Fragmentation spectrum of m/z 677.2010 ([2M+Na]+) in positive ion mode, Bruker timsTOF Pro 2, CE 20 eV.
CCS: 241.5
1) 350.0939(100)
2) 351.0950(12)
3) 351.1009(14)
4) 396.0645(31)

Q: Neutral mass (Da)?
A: 327.1053
Q: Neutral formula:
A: C14H18FN3O3S
Q: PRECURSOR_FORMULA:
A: C28H36F2N6NaO6S2+
